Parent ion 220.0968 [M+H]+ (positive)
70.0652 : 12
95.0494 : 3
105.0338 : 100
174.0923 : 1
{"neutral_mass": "219.0895", "candidate_formulas": "C12H13NO3 (-0.1 ppm), C7H14ClN5O (+3.8 ppm), C6H14N5O2P (+4.6 ppm); 4 CHNOPSFCl formulas within 5 ppm", "formula": "C12H13NO3", "rdbe": "7", "smiles": "O=C(O)C1CCCN1C(=O)c1ccccc1", "instrument": "Orbitrap ID-X", "collision_energy": "NCE 30"}
